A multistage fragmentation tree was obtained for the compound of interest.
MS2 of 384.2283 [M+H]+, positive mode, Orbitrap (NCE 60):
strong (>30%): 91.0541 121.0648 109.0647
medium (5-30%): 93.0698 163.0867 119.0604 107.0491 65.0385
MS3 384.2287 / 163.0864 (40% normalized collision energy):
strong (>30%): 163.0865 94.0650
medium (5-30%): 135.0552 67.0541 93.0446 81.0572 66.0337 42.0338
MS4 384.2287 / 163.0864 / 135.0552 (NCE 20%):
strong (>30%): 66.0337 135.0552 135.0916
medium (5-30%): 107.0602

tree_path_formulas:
C22H30N3O3+, minus C13H19NO2 gives C9H11N2O+, minus C2H4 gives C7H7N2O+
1. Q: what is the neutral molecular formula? C22H29N3O3
2. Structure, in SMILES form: COc1ccccc1CN(CC1CCCO1)C(=O)c1c2c(nn1C)CCCC2
